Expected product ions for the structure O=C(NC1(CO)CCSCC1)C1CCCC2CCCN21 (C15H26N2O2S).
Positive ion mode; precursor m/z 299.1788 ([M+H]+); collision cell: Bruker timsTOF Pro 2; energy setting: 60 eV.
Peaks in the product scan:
#m/z	relative abundance	assignment
77.0386	32	C6H5+
79.0541	32	C6H7+
85.0107	21	C4H5S+
96.0810	706	C6H10N+
122.0968	51	C8H12N+
124.1125	1000	C8H14N+
